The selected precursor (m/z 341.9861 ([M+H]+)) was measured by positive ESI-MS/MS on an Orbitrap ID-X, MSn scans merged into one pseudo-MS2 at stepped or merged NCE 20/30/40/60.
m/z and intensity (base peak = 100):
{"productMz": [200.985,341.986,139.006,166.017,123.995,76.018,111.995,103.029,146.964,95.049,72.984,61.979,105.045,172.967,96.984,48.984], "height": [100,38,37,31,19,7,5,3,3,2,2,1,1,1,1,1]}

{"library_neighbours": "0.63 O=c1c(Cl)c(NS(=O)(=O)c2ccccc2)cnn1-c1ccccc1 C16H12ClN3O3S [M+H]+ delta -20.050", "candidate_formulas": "C13H9Cl2N3O2S (-1.3 ppm), C11H4F5NO4S (+2.1 ppm), C14H10Cl2NO3P (+3.8 ppm); 44 CHNOPSFCl formulas within 5 ppm", "formula": "C13H9Cl2N3O2S", "fragments": "166.017 C7H5ClN3+", "smiles": "O=S(=O)(Nc1nc2cc(Cl)c(Cl)cc2[nH]1)c1ccccc1"}
